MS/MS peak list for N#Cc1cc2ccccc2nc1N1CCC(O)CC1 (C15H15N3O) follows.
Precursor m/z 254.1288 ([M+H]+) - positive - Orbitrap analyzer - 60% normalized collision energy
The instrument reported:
182.0710 / 999 (C11H8N3+)
208.0868 / 872 (C13H10N3+)
153.0443 / 725 (C10H5N2+)
171.0550 / 707
155.0600 / 642 (C10H7N2+)
55.0540 / 506 (C4H7+)
128.0491 / 365 (C9H6N+)
146.0597 / 223
